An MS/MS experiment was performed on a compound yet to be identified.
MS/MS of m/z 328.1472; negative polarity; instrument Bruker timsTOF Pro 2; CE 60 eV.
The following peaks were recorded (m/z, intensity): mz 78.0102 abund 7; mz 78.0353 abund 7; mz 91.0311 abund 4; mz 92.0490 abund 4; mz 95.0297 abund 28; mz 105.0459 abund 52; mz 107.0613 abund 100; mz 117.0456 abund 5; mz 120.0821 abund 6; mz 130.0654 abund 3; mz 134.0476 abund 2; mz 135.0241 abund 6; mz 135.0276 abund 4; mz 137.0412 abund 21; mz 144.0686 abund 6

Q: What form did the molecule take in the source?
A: [M-H]-
Q: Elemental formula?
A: C18H20FN3O2
Q: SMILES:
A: C1(C)CN(C(=O)c2n[nH]c3c2CCC3)CC(c2ccc(F)cc2)O1
